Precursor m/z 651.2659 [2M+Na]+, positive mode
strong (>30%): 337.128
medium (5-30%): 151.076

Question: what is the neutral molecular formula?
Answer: C16H18N4O3
Question: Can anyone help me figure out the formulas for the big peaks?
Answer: 337.128 C16H18N4NaO3+; 151.076 C9H11O2+
Question: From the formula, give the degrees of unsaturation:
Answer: 10
Question: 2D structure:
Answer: CCc1cc(-c2nc(Cc3ccc(OC)c(OC)c3)no2)n[nH]1
Question: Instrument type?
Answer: Bruker timsTOF Pro 2
Question: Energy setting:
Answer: 20/40/60 eV combined
Question: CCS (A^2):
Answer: 238.0
